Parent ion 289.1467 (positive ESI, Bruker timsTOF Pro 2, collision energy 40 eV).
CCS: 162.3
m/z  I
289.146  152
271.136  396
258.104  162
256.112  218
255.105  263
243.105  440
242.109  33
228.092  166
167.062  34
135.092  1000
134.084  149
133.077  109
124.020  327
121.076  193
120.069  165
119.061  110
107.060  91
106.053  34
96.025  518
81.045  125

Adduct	[M+H]+
Neutral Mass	288.1386
Precursor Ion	C15H18FN4O+
Fragments	271.136 C15H16FN4+; 243.105 C13H12FN4+; 96.025 C5H3FN+
Neutral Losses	H2O (water) to 271.136
Formula	C15H17FN4O
Rdbe	9
Groups	amide, pyridine, imidazole, aryl fluoride
Name	5-fluoro-N-({5H,6H,7H,8H-imidazo[1,2-a]pyridin-7-yl}methyl)-N-methylpyridine-2-carboxamide
Smiles	CN(CC1CCn2ccnc2C1)C(=O)c1ccc(F)cn1
